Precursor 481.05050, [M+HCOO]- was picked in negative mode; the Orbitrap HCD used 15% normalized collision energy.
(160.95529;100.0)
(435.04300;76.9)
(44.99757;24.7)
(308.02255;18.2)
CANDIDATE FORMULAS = C15H16ClF3N6S2 (+1.0 ppm), C19H18Cl2N4O2S (-1.0 ppm), C21H11F2N4O3P (-3.2 ppm), C16H19Cl2FN4O3S (-3.7 ppm), C26H13FN2S2 (+4.3 ppm); 181 CHNOPSFCl formulas within 5 ppm
FORMULA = C19H18Cl2N4O2S
SMILES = Cc1cccc(-n2c(CNC(=O)COc3ccc(Cl)cc3Cl)nnc2SC)c1
